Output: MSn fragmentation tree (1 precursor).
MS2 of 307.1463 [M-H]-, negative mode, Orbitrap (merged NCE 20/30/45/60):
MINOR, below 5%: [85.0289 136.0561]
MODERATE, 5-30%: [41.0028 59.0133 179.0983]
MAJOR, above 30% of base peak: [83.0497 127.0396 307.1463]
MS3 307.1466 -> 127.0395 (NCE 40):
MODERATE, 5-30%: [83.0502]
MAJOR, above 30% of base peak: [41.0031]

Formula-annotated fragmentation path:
C16H20FN2O3- -(C10H13FN2)-> C6H7O3-
Formula: C16H21FN2O3
Smiles: CC(CC(=O)O)CC(=O)N1CCN(c2ccc(F)cc2)CC1
Name: 5-[4-(4-fluorophenyl)piperazin-1-yl]-3-methyl-5-oxopentanoic acid
